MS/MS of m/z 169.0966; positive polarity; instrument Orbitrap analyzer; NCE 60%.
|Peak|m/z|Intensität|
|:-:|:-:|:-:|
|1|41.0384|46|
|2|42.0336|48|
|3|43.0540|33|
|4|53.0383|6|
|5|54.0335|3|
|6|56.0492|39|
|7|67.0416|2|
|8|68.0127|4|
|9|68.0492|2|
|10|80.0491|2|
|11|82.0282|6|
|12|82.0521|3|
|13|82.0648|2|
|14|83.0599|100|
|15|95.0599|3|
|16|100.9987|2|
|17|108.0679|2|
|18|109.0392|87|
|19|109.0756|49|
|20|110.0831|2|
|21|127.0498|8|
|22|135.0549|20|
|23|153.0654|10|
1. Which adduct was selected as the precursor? [M+H]+
2. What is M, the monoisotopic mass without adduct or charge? 168.0899
3. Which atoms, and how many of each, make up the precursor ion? C8H13N2O2+
4. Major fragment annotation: 109.0756 C6H9N2+; 109.0392 C5H5N2O+; 83.0599 C4H7N2+
5. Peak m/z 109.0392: C5H5N2O+
6. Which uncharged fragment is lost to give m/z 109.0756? C2H4O2
7. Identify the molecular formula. C8H12N2O2
8. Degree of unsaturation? 4
9. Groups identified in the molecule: carboxylic acid, pyrazole
10. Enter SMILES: Cc1[nH]nc(C(C)C)c1C(=O)O
